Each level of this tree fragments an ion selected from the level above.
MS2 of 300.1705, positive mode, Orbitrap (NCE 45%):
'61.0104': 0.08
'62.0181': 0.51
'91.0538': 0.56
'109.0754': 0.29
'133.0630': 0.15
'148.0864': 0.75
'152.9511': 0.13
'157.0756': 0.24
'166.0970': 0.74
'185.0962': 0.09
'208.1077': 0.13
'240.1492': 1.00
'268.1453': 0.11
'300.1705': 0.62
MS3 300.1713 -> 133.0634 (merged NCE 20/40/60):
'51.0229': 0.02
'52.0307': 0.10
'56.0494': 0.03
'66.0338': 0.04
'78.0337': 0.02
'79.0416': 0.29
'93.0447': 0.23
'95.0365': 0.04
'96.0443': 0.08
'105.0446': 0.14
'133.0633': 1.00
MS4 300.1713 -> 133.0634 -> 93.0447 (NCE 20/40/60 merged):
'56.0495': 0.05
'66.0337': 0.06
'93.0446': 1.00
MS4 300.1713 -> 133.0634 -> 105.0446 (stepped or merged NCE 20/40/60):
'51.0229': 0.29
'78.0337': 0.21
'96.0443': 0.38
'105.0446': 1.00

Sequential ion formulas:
C17H22N3O2+ -(C10H15O2)-> C7H7N3+ -(C2H2N)-> C5H5N2+
C17H22N3O2+ -(C10H15O2)-> C7H7N3+ -(CH2N)-> C6H5N2+
Precursor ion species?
[M+H]+
Which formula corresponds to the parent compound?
C17H21N3O2
Proposed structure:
COC(=O)C1CCc2nnc(Cc3ccccc3C)n2CC1
